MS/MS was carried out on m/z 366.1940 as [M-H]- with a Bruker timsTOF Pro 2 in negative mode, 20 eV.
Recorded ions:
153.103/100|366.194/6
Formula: C20H25N5O2
Groups: amide; urea; benzene ring; pyrrolidine; pyrazole
Smiles: O=C(NC1CC1)C1CCCN1C(=O)NCCc1cnn(-c2ccccc2)c1
